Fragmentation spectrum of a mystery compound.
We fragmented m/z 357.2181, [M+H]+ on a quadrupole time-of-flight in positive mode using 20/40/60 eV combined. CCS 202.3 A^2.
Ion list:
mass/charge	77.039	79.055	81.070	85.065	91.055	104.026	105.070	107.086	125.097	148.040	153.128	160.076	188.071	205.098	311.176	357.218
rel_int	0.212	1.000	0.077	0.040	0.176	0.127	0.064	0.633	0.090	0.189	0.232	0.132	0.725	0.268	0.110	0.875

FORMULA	C21H28N2O3
SMILES	CCOC1CC(NC(=O)c2ccc(C(=O)NC3CC3)cc2)C12CCCC2
